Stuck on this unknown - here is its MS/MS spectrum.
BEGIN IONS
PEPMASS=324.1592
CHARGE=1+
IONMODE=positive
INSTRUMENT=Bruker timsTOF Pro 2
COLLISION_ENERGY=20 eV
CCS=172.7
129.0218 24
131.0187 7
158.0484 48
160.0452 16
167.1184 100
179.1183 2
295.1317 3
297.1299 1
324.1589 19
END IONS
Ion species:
[M+H]+
Candidate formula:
C15H22ClN5O
Give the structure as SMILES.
Cn1cc(Cl)c(CNCC2CCCOC2c2ccnn2C)n1
